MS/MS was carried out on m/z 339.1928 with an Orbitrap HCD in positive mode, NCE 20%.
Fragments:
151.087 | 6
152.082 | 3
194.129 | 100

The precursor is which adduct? [M+H]+
What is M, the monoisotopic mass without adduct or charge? 338.1855
Composition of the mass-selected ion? C18H23N6O+
Annotated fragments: 194.129 C10H16N3O+, 152.082 C7H10N3O+, 151.087 C8H11N2O+
The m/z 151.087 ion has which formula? C8H11N2O+
Which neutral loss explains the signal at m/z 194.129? C8H7N3
So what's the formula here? C18H22N6O
Compute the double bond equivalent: 11
Does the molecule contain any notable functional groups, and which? amide; benzene ring; pyrazole
What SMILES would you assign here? Cc1c(C(=O)NCCn2cc(-c3ccccc3)nn2)cnn1C(C)C
